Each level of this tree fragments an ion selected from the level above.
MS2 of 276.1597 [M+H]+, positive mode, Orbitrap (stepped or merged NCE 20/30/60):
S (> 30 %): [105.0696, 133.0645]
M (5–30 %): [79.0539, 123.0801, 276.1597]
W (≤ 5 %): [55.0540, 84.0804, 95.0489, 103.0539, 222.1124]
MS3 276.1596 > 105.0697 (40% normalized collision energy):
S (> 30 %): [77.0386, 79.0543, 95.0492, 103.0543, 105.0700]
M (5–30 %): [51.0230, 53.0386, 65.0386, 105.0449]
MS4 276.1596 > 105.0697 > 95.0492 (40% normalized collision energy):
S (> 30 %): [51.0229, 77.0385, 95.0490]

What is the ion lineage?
C16H22NO3+ -(C8H13NO3)-> C8H9+
1. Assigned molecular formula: C16H21NO3
2. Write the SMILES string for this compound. Cc1ccc(C(=O)N(CCC(=O)O)CC2CC2)cc1C
